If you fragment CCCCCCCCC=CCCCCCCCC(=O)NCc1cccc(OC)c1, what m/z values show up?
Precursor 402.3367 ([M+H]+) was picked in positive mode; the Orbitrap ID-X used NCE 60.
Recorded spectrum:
# m/z | rel_int [%]
91.0538 | 19
95.0489 | 3
121.0643 | 100
